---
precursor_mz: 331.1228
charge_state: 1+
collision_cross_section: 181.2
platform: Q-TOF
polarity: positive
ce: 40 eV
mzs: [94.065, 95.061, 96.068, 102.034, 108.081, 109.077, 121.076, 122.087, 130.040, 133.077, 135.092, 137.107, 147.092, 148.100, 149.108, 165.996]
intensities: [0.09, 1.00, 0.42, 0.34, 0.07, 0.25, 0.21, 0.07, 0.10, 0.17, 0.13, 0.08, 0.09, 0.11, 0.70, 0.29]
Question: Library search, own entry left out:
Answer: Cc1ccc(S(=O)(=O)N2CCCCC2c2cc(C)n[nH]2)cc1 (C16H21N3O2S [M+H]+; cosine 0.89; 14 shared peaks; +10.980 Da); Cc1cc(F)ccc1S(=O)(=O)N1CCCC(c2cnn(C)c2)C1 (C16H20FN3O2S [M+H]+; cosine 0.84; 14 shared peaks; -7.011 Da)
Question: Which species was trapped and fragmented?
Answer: [M+H]+
Question: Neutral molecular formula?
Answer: C16H18N4O2S
Question: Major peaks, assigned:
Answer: 149.108 C9H13N2+; 96.068 C5H8N2+; 95.061 C5H7N2+
Question: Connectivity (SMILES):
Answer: Cc1cc(C2CCCCN2S(=O)(=O)c2cccc(C#N)c2)[nH]n1
Question: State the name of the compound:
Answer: 3-{[2-(3-methyl-1H-pyrazol-5-yl)piperidin-1-yl]sulfonyl}benzonitrile
